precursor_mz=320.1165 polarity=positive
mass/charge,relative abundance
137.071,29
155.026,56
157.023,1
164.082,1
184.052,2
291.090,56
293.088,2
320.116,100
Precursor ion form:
[M+H]+
Write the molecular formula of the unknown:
C16H18ClN3O2
Formula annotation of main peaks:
291.090 C15H16ClN2O2+, 155.026 C8H8ClO+, 137.071 C7H9N2O+
Total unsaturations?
9
Functional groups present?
methoxy; secondary amine; benzene ring; pyrimidine; aryl chloride
Canonical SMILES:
COc1ccc(Cl)c(Cn2cnc3c(c2=O)CCNCC3)c1
Which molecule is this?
3-[(2-chloro-5-methoxyphenyl)methyl]-3H,4H,5H,6H,7H,8H,9H-pyrimido[4,5-d]azepin-4-one
Instrument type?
Bruker timsTOF Pro 2
CE:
20 eV
CCS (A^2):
183.3
